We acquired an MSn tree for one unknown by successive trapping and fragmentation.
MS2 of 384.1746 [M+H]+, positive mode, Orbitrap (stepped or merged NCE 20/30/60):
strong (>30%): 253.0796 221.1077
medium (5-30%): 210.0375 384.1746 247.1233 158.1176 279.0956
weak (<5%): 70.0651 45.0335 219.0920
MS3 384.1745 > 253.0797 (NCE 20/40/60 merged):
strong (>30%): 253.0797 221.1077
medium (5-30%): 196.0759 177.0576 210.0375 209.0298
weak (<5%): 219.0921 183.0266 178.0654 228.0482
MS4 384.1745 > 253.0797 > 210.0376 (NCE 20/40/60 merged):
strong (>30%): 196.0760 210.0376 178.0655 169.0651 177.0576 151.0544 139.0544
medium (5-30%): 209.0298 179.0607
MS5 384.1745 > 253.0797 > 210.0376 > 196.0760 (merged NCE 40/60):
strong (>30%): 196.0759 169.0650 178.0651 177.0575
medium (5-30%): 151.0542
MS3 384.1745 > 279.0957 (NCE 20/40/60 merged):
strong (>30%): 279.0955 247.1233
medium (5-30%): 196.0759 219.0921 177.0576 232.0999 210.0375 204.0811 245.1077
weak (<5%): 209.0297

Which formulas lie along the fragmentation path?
C21H26N3O2S+ -(C6H13NO2)-> C15H13N2S+ -(C2H5N)-> C13H8NS+
C21H26N3O2S+ -(C4H11NO2)-> C17H15N2S+
1. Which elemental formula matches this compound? C21H25N3O2S
2. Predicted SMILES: OCCOCCN1CCN(C2=Nc3ccccc3Sc3ccccc32)CC1
3. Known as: quetiapine
